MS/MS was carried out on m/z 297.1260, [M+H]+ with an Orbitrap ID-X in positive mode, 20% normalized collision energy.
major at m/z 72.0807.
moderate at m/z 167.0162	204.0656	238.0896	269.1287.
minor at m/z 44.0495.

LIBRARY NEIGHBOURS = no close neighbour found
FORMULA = C14H20N2O3S
FRAGMENTS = 238.0896 C12H16NO2S+, 167.0162 C8H7O2S+, 72.0807 C4H10N+
SMILES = C=Cc1ccc(S(=O)(=O)N(CCC)CC(=O)NC)cc1
